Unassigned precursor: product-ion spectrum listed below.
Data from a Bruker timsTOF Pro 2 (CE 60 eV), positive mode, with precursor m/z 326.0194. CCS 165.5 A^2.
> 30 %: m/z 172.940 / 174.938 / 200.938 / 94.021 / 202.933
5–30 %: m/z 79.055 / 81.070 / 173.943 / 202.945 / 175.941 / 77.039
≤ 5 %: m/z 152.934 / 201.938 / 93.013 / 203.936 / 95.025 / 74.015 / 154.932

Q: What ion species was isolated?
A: [M+H-NH3]+
Q: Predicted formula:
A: C14H16BrFN2O2
Q: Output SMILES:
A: NC(=O)C1(CNC(=O)c2cc(F)cc(Br)c2)CCCC1
Q: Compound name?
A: 3-bromo-N-[(1-carbamoylcyclopentyl)methyl]-5-fluorobenzamide
